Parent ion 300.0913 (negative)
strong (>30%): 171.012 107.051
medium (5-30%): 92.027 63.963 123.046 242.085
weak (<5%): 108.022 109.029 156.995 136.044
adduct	[M-H]-
formula	C13H19NO5S
fragments	242.085 C11H16NO3S-, 171.012 C7H7O3S-, 107.051 C7H7O-, 92.027 C6H4O-, 63.963 O2S-
groups	carboxylic acid, methoxy, sulfonamide, benzene ring
smiles	COc1cccc(S(=O)(=O)N(CC(=O)O)CC(C)C)c1
instrument	Bruker timsTOF Pro 2
collision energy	40 eV
ccs	166.8
